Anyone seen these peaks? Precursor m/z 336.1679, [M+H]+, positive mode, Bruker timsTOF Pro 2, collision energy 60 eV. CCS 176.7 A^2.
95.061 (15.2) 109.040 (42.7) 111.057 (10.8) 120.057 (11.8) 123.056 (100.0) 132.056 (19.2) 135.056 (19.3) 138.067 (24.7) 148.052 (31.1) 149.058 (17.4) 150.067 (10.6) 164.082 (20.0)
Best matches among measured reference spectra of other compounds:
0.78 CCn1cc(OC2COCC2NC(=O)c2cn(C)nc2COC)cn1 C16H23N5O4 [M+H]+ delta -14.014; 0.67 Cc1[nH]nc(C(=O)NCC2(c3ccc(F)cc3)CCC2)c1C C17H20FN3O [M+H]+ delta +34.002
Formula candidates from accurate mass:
C13H18FN9O (-3.6 ppm), C15H21N5O4 (+3.8 ppm), C17H28Cl2FN (+7.0 ppm), C13H26F4NO2P (-9.3 ppm); 34 CHNOPSFCl formulas within 10 ppm
Which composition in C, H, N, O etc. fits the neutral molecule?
C15H21N5O4
Which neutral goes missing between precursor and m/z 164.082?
C7H12N2O3
Ring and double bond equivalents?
8
Inferred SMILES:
COCc1nn(C)cc1C(=O)NC1COCC1Oc1cnn(C)c1
